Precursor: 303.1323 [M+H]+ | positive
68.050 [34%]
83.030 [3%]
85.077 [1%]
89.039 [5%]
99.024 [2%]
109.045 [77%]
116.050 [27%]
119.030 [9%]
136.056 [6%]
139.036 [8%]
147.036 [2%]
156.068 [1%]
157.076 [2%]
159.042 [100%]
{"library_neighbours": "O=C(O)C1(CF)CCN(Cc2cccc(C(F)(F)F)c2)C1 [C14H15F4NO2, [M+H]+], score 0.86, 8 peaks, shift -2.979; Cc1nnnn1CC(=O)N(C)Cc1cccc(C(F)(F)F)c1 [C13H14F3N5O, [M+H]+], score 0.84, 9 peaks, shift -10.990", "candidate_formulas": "C16H21ClF2O (+0.4 ppm), C11H19ClN6O2 (-2.6 ppm), C14H17F3N2O2 (+2.7 ppm); 37 CHNOPSFCl formulas within 10 ppm", "formula": "C14H17F3N2O2", "fragments": "159.042 C8H6F3+, 116.050 C8H6N+, 68.050 C4H6N+", "rdbe": "6", "smiles": "COC1CNCC1NC(=O)Cc1ccccc1C(F)(F)F", "name": "N-(4-methoxypyrrolidin-3-yl)-2-[2-(trifluoromethyl)phenyl]acetamide", "instrument": "Bruker timsTOF Pro 2", "collision_energy": "60 eV", "ccs": "165.4"}
